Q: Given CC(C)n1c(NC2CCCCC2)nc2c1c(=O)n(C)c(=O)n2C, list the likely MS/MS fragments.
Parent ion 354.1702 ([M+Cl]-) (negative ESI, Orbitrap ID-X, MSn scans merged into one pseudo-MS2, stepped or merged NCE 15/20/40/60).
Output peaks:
**large (above 30% of base peak)** 318.192 [C16H24N5O2-] 276.146 [C13H18N5O2-] 193.060 [C7H7N5O2-] 87.056
**medium (5-30%)** 354.170 275.139 [C13H17N5O2-] 246.099 [C11H12N5O2-] 232.083 [C10H10N5O2-] 184.109 178.037 136.039
